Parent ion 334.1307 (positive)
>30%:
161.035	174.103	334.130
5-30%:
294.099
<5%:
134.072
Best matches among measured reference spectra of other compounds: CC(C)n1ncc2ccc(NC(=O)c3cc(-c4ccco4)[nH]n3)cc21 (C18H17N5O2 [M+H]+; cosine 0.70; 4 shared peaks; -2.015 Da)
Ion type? [M+H]+
Neutral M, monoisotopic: 333.1226
Neutral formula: C18H15N5O2
Assign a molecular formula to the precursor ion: C18H16N5O2+
Label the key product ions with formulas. 174.103 C10H12N3+, 161.035 C8H5N2O2+, 134.072 C7H8N3+
Connectivity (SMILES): c1ccc(-c2cc(C(=O)Nc3cccc(-n4ccc(C)n4)c3)n[nH]2)o1
MS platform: Bruker timsTOF Pro 2
Which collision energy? 20 eV
Collision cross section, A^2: 186.2
